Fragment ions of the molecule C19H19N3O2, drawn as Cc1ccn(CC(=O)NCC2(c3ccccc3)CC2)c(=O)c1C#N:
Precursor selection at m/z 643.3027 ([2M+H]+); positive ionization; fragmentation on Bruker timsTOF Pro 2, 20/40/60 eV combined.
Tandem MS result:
  131.0866 / 13%
  147.0564 / 25%
  148.1121 / 15%
  175.0509 / 100%
  322.1539 / 49%
